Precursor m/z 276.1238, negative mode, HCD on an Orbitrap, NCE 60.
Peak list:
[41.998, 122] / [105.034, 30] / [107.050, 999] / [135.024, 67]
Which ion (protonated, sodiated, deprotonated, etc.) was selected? [M-H]-. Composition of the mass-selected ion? C15H18NO4-. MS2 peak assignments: 107.050 C7H7O-; 105.034 C7H5O-; 41.998 CNO-. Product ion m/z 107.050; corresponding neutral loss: C8H11NO3. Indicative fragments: 41.998 = cyanate. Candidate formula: C15H19NO4. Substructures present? carboxylic acid; carbamate; benzene ring; piperidine. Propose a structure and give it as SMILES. CC1CCC(C(=O)O)CN1C(=O)OCc1ccccc1.
